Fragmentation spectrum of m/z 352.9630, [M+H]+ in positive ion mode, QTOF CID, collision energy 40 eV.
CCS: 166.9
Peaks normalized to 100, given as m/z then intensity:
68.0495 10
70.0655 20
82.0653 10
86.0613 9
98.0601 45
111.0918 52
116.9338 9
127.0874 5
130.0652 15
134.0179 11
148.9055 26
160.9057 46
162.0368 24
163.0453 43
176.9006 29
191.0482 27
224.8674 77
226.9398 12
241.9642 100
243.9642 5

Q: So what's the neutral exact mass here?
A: 351.9551
Q: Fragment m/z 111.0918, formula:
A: C6H11N2+
Q: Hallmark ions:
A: 70.0655 = pyrrolinium (proline/pyrrolidine immonium)
Q: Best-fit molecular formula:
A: C10H13BrN2O3S2
Q: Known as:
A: 1-[(5-bromothiophen-2-yl)sulfonyl]-N-methylpyrrolidine-3-carboxamide
Q: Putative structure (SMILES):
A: O=S(=O)(c1ccc(Br)s1)N1CCC(C(=O)NC)C1
